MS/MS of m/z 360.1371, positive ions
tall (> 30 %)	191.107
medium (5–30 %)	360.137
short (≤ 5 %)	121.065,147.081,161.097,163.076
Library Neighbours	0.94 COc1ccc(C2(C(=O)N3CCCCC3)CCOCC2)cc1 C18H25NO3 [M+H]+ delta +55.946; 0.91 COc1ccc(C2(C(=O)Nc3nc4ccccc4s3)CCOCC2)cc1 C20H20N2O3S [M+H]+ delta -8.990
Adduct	[M+H]+
Formula	C20H22ClNO3
Fragments	191.107 C12H15O2+
Groups	amide, methoxy, benzene ring, aryl chloride
Smiles	COc1ccc(C2(C(=O)NCc3ccccc3Cl)CCOCC2)cc1
Instrument	Bruker timsTOF Pro 2
Collision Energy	20 eV
